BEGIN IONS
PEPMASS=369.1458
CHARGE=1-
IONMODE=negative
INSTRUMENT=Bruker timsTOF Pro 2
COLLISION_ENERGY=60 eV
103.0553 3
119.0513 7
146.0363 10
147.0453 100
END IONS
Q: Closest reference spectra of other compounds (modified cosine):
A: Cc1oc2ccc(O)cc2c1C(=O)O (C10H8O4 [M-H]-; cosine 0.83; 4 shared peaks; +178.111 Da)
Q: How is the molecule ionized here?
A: [M-H]-
Q: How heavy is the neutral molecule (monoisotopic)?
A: 370.1529
Q: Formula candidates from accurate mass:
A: C20H22N2O5 (+0.6 ppm), C15H23ClN6O3 (+2.9 ppm), C14H24F2N2O7 (-5.6 ppm), C10H20F6N6O2 (-5.7 ppm); 91 CHNOPSFCl formulas within 10 ppm
Q: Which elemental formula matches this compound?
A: C20H22N2O5
Q: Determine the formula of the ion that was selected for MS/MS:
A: C20H21N2O5-
Q: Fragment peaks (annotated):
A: 147.0453 C9H7O2-, 146.0363 C9H6O2-, 119.0513 C8H7O-
Q: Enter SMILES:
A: COc1cc2c(cc1OC)C(CC(=O)O)N(C(=O)c1cccc(C)n1)CC2
